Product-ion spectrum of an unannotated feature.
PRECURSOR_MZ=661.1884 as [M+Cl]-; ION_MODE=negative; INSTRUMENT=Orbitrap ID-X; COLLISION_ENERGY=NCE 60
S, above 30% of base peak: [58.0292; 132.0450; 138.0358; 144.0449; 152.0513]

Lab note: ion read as [M+Cl]-, so M = 661.1884 - 34.9694 = 626.2190 Da.
Searched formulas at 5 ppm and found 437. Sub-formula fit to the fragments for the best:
C35H27FN8O3 0.0 ppm, 100%
C27H28F6N8O3 +0.2 ppm, 100%
C31H32F2N4O8 +0.3 ppm, 100%
C26H38N6O8S2 -0.4 ppm, 100%
C31H32F2N4O8 and C35H27FN8O3 explain the fragments about equally well. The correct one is C31H32F2N4O8 (+0.3 ppm, RDBE 17).
With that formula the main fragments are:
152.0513 C8H7FNO-, loss of C23H25ClFN3O7
138.0358 C7H5FNO-, loss of C24H27ClFN3O7
132.0450 C8H6NO-, loss of C23H26ClF2N3O7
58.0292 C2H4NO-, loss of C29H28ClF2N3O7
Explained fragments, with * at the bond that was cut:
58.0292 *NC(C)=O
Correct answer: CC(=O)NCC1CN(c2ccc(OCC3(O)CCN(c4cc5c(cc4F)c(=O)c(C(=O)O)cn5C4CC4)CC3)c(F)c2)C(=O)O1 with formula C31H32F2N4O8
